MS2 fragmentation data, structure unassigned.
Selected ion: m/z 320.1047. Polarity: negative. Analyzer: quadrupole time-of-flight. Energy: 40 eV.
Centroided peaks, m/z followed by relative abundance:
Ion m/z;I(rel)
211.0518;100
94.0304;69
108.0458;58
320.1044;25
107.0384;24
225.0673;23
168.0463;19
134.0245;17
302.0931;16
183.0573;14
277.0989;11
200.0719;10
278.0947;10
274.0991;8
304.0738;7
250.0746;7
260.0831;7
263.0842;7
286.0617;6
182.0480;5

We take [M-H]-, so the intact neutral weighs 320.1047 + 1.0073 = 321.1120 Da.
For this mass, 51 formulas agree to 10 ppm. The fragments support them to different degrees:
C18H15N3O3 +2.0 ppm, 99%
C16H20NO4P -3.2 ppm, 100%
C12H16N7O2P +5.2 ppm, 100%
Coverage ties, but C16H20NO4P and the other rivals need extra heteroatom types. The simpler C18H15N3O3 is right (+2.0 ppm; RDBE 13).
Main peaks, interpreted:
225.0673 C13H9N2O2-, loss of C5H5NO
211.0518 C12H7N2O2-, loss of C6H7NO
108.0458 C6H6NO-, loss of C12H8N2O2
107.0384 C6H5NO-, loss of C12H9N2O2
94.0304 C5H4NO-, loss of C13H10N2O2
Substructure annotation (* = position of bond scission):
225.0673 *c1cccc(NC(=O)c2ccc(=O)n(C)c2)c1
211.0518 *C(=O)Nc1cccc(Oc2ccncc2)c1
108.0458 *c1ccc(=O)n(C)c1
107.0384 *c1ccc(=O)n(C)c1
With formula C18H15N3O3, the structure that explains the spectrum is Cn1cc(C(=O)Nc2cccc(Oc3ccncc3)c2)ccc1=O.
